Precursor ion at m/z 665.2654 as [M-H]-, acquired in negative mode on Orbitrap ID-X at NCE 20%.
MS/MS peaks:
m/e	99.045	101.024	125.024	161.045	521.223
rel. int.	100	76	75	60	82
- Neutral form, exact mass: 666.2735
- Can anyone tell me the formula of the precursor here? C29H45O17-
- Annotate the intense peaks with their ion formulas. 521.223 C23H37O13-, 101.024 C4H5O3-, 99.045 C5H7O2-
- What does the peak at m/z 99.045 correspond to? C5H7O2-
- Name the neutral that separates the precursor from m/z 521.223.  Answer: C6H8O4
- Best-fit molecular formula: C29H46O17
- Equivalents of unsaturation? 7
- What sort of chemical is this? Lipids and lipid-like molecules / Saccharolipids
- What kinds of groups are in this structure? carboxylic acid, ester, alcohol, methoxy, glycoside
- Annotated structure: C=CC(C)(CCC=C(C)C(=O)OC)OC1OC(COC(=O)CC(C)(O)CC(=O)O)C(OC2OC(CO)C(O)C(O)C2O)C(O)C1O
